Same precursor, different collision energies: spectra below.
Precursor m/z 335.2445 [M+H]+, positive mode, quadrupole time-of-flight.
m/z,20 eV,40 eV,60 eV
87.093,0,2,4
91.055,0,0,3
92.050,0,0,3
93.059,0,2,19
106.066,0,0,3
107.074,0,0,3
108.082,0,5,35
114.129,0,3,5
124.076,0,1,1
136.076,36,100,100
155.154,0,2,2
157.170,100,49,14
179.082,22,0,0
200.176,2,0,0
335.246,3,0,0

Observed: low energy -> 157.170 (C9H21N2+) base peak; high energy -> 136.076 (C8H10NO+) base peak.
- Annotated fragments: 179.082 C9H11N2O2+; 157.170 C9H21N2+; 136.076 C8H10NO+; 108.082 C7H10N+; 93.059 C6H7N+
- Molecular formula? C18H30N4O2
- Name: N-[(4,6-dimethyl-2-oxo-1,2-dihydropyridin-3-yl)methyl]-4-(3-methylbutyl)piperazine-1-carboxamide
- Give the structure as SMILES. Cc1cc(C)c(CNC(=O)N2CCN(CCC(C)C)CC2)c(=O)[nH]1
